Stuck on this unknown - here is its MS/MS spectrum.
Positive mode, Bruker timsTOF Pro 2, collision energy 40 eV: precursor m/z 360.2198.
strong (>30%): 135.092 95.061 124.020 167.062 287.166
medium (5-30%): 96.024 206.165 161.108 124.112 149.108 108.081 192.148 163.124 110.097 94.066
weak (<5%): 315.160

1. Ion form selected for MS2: [M+H]+
2. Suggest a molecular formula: C19H26FN5O
3. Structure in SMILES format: CCN1CCCC(CN(C)C(=O)c2ccc(F)cn2)C1c1cnn(C)c1
